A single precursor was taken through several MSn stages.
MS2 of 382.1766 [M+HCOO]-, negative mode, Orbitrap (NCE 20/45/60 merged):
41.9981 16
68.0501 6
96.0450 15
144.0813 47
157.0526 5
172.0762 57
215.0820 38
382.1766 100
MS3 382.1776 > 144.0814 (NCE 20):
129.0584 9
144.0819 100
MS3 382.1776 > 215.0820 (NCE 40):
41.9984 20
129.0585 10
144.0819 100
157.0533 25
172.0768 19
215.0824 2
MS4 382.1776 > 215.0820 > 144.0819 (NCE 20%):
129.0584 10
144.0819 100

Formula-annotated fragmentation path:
C21H24N3O4- -(C11H14N2O4)-> C10H10N-
C21H24N3O4- -(C9H13NO2)-> C12H11N2O2- -(C2HNO2)-> C10H10N-
{"formula": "C20H23N3O2", "smiles": "C(CCN(C)C(=O)C1(C#N)CCCC1)c1cc(-c2ccccc2)no1"}
